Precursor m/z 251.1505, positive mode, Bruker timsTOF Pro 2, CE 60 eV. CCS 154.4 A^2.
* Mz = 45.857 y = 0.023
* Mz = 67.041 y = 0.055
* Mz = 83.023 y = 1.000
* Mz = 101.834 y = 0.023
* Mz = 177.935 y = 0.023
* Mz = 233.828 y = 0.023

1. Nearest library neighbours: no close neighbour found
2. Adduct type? [M+H-CH3OH]+
3. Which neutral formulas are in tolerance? C13H22N4O3 (+0.9 ppm), C8H23ClN8O (+3.9 ppm), C13H22F4N2 (-8.8 ppm), C11H21F3N4O (+9.5 ppm); 11 CHNOPSFCl formulas within 10 ppm
4. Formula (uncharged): C13H22N4O3
5. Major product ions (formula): 83.023 C3H3N2O+; 67.041 C4H5N+
6. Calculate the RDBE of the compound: 5
7. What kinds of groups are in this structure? methoxy, urea
8. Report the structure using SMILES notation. O=C(NC1CCCC(OC)C1)N(C)Cc1nc(C)no1
9. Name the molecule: 1-(3-methoxycyclohexyl)-3-methyl-3-[(3-methyl-1,2,4-oxadiazol-5-yl)methyl]urea
